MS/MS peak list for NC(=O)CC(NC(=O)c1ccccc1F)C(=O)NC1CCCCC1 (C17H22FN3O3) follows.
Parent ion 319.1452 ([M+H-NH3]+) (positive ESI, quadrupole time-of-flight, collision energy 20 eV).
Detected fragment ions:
TALL [> 30 %]: m/z 123.0245 [C7H4FO+]; 166.0669 [C9H9FNO+]
MEDIUM [5–30 %]: m/z 180.1023 [C10H14NO2+]; 209.0725 [C10H10FN2O2+]; 237.0675 [C11H10FN2O3+]; 301.1346 [C17H18FN2O2+]; 319.1454 [C17H20FN2O3+]
SHORT [≤ 5 %]: m/z 98.0239 [C4H4NO2+]; 140.0495; 152.1067 [C9H14NO+]; 178.0978
CCS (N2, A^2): 175.4
